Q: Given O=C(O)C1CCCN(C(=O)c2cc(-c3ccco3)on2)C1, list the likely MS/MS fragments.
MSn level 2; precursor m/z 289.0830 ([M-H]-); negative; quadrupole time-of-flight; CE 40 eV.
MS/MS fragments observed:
**30-100%** 65.999, 134.025
**5-30%** 90.035
**0-5%** 92.014
CCS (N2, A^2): 168.1
